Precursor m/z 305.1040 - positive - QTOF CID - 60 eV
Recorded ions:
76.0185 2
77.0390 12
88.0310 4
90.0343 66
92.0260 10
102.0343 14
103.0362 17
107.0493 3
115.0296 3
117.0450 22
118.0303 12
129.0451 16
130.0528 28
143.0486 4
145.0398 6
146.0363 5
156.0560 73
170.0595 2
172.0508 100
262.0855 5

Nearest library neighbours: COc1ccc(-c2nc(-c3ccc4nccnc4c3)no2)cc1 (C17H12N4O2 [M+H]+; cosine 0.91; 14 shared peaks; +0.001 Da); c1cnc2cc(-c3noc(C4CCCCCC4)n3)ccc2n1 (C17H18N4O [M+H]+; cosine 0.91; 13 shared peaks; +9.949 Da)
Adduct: [M+H]+
Which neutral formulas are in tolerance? C17H12N4O2 (+2.3 ppm), C14H16ClF3N2 (+4.3 ppm), C11H17ClN4O4 (+9.5 ppm); 52 CHNOPSFCl formulas within 10 ppm
What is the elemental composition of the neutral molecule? C17H12N4O2
What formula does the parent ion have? C17H13N4O2+
Identify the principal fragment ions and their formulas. 145.0398 C8H5N2O+, 130.0528 C8H6N2+, 129.0451 C8H5N2+, 117.0450 C7H5N2+, 88.0310 C7H4+, 77.0390 C6H5+
Hydrogen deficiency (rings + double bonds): 14
Can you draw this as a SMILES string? COc1cccc(-c2nc(-c3ccc4nccnc4c3)no2)c1
